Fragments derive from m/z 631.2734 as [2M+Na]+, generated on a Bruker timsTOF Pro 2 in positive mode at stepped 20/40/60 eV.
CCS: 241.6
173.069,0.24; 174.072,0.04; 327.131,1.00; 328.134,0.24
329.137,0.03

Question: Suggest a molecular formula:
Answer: C16H20N2O4
Question: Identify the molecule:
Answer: 1-({[2-(methylcarbamoyl)phenyl]carbamoyl}methyl)cyclopentane-1-carboxylic acid
Question: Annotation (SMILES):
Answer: CNC(=O)c1ccccc1NC(=O)CC1(C(=O)O)CCCC1
